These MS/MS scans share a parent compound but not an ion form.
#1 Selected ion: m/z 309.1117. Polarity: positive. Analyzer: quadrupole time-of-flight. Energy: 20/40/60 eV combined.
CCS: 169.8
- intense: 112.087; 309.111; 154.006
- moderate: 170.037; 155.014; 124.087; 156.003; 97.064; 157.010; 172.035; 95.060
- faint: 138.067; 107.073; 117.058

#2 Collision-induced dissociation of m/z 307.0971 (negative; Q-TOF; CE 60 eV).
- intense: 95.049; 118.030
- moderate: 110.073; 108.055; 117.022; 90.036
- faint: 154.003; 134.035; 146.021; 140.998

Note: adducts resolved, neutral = 308.1044 from 309.1117 as [M+H]+; 308.1044 from 307.0971 as [M-H]-.
Question: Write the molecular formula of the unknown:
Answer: C14H17ClN4O2
Question: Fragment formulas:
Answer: from the [M-H]- precursor, 134.035 C6H4N3O-; 118.030 C7H4NO-; 110.073 C5H8N3-; 108.055 C5H6N3-; 90.036 C6H4N-
Question: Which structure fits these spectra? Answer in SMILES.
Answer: COc1c(Cl)cccc1NCC(=O)Nc1cc(C)nn1C
